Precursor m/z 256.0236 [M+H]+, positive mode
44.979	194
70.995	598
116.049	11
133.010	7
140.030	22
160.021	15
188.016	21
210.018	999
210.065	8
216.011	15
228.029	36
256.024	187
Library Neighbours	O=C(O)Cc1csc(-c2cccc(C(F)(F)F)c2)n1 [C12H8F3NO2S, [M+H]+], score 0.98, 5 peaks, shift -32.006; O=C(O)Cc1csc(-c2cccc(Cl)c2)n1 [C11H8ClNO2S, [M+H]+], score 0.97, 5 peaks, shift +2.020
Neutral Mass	255.0166
Candidate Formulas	C11H7F2NO2S (-0.9 ppm), C6H8ClF2N5S (+2.4 ppm), C8H5F4NO4 (+3.3 ppm); 11 CHNOPSFCl formulas within 5 ppm
Formula	C11H7F2NO2S
Fragments	228.029 C10H8F2NOS+; 210.018 C10H6F2NS+
Neutral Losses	CO (carbon monoxide) to 228.029, CH2O2 (formic acid (or H2O + CO)) to 210.018
Groups	carboxylic acid; benzene ring; thiazole; aryl fluoride
Name	2-[2-(3,4-difluorophenyl)-1,3-thiazol-4-yl]acetic acid
Smiles	O=C(O)Cc1csc(-c2ccc(F)c(F)c2)n1
Instrument	Orbitrap ID-X
Collision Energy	merged NCE 20/30/60
